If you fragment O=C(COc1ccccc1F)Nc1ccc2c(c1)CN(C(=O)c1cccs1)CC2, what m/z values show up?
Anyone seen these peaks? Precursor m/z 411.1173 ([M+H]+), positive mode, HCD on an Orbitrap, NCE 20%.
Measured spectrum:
110.9897: 0.37, 299.1194: 0.02, 327.1141: 0.03, 411.1170: 1.00
